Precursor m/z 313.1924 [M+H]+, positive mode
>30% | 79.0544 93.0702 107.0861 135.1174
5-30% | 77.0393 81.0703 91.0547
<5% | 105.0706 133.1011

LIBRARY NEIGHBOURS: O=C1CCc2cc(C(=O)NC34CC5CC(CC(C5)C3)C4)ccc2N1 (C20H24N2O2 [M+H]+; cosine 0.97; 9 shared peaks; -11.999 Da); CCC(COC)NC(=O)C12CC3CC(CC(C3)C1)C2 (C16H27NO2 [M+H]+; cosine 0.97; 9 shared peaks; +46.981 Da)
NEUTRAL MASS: 312.1838
CANDIDATE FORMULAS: C18H29ClO2 (-1.6 ppm), C13H26F2N2O4 (-3.0 ppm), C19H24N2O2 (+4.3 ppm), C14H25ClN6 (+7.1 ppm), C14H22F2N6 (-7.3 ppm); 25 CHNOPSFCl formulas within 10 ppm
FORMULA: C19H24N2O2
PRECURSOR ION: C19H25N2O2+
SMILES: C1C2CC3CC(C2)CC1(N(CCC#N)C(=O)c1coc(C)c1)C3
INSTRUMENT: Bruker timsTOF Pro 2
COLLISION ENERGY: 60 eV
CCS: 253.5
